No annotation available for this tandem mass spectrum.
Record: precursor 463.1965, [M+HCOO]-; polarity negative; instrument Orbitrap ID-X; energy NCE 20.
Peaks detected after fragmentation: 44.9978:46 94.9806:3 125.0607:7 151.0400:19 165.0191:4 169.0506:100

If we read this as [M+HCOO]-, the neutral should be 463.1965 - 44.9982 = 418.1983 Da.
Against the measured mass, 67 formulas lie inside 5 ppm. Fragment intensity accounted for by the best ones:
C17H31N4O6P +0.4 ppm, 100%
C24H31FO3S +1.2 ppm, 100%
C23H30O7 -2.0 ppm, 98%
Equal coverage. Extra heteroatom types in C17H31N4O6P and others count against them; C23H30O7 stands (-2.0 ppm, RDBE 9).
Explained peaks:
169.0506 C8H9O4-, loss of C16H22O5
165.0191 C8H5O4-, loss of C16H26O5
151.0400 C8H7O3-, loss of C16H24O6
125.0607 C7H9O2-, loss of C17H22O7
44.9978 CHO2-, loss of C23H30O7
Best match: (E,E)-6-carbonyl-7-hydroxy-2,4-octadienoic acid 6-strobilactone-B ester (C23H30O7), SMILES CC(O)C(=O)C=CC=CC(=O)OC1C=C2COC(=O)C2(O)C2(C)CCCC(C)(C)C12
Natural-product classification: Terpenoids > Sesquiterpenoids > Drimane sesquiterpenoids
Known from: Aspergillus ustus
